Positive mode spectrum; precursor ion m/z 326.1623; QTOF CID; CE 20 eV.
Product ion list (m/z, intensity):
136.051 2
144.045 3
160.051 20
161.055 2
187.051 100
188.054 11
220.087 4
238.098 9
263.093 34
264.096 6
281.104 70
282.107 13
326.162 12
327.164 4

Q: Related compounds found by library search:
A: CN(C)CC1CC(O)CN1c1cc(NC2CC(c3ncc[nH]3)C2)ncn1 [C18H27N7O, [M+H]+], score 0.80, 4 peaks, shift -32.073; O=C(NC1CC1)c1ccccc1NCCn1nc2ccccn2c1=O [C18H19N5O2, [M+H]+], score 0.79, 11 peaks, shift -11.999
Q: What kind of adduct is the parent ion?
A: [M+H]+
Q: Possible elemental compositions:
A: C14H28FNO2S2 (+1.5 ppm), C9H21ClFN9O (+2.6 ppm), C17H19N5O2 (+3.5 ppm); 29 CHNOPSFCl formulas within 10 ppm
Q: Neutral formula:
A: C17H19N5O2
Q: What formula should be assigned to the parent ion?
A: C17H20N5O2+
Q: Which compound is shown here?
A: N,N-dimethyl-2-[(2-{3-oxo-2H,3H-[1,2,4]triazolo[4,3-a]pyridin-2-yl}ethyl)amino]benzamide
Q: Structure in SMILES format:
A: CN(C)C(=O)c1ccccc1NCCn1nc2ccccn2c1=O
